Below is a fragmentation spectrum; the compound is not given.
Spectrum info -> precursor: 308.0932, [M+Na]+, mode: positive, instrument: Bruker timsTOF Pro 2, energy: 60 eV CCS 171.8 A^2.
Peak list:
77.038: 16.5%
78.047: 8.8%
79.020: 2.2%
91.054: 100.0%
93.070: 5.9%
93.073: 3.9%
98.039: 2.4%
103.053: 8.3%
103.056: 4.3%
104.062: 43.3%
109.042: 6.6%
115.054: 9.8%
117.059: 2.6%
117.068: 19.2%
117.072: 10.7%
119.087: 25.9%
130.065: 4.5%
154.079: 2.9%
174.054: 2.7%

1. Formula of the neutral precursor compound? C13H19NO4S
2. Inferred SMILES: OC(=O)C(C)N(C)S(=O)(=O)Cc1ccc(CC)cc1
